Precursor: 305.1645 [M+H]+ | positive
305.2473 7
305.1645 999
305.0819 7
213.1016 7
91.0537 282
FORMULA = C20H20N2O
FRAGMENTS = 91.0537 C7H7+
DIAGNOSTIC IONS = 91.0537 = benzyl/tropylium
RDBE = 12
GROUPS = benzene ring; pyridine
SMILES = c1c(NCc2ccccc2)cc(=O)n(Cc2ccccc2)c1C
INSTRUMENT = Orbitrap ID-X
COLLISION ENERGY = NCE 20
